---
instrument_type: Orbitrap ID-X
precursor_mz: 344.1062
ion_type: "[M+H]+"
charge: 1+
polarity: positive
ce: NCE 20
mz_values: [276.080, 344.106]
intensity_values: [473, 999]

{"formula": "C17H17N3O3S", "smiles": "Cc1sc(NC(=O)C2CC2)nc1-c1ccc2c(c1)N(C)C(=O)CO2"}
